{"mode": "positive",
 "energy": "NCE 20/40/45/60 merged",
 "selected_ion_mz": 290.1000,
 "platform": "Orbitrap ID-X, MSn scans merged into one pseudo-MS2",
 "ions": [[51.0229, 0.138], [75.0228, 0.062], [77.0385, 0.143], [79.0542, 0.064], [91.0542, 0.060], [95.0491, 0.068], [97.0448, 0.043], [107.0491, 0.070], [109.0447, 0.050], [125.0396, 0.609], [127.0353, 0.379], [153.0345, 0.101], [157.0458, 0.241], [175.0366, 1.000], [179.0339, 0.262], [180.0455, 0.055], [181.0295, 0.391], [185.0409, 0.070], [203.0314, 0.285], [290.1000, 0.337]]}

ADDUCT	[M+H]+
NEUTRAL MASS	289.0926
CANDIDATE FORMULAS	C13H14F3NO3 (+0.5 ppm), C9H13F2N7S (+2.1 ppm), C10H15F4NO4 (-3.4 ppm); 22 CHNOPSFCl formulas within 5 ppm
FORMULA	C13H14F3NO3
FRAGMENTS	203.0314 C9H6F3O2+, 185.0409 C9H7F2O2+, 175.0366 C8H6F3O+, 157.0458 C8H7F2O+, 153.0345 C8H6FO2+, 127.0353 C7H5F2+, 77.0385 C6H5+, 51.0229 C4H3+
DIAGNOSTIC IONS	77.0385 = phenyl
SMILES	O=C(O)c1ccc(CN2CCOCC2)c(C(F)(F)F)c1
